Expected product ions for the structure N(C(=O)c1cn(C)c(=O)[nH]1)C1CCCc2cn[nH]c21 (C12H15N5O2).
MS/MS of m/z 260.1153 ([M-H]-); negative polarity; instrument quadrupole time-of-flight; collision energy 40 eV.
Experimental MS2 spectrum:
97.0411 37.2 C4H5N2O-
117.0450 8.6 C7H5N2-
119.0606 83.5 C7H7N2-
122.0369 6.5 C5H4N3O-
140.0468 100.0 C5H6N3O2-
Ion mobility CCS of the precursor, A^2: 163.7
